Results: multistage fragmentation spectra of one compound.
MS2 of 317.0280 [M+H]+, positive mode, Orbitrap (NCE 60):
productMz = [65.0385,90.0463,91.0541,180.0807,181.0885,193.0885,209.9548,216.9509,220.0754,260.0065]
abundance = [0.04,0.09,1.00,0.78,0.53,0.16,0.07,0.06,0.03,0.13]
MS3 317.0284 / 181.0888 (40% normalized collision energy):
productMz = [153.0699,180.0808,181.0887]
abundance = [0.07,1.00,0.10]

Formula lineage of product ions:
C15H14BrN2O+, minus C2H3BrNO gives C13H11N+
- Formula: C15H13BrN2O
- Structure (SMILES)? c1cccc(C2NCC(=O)Nc3ccc(Br)cc32)c1
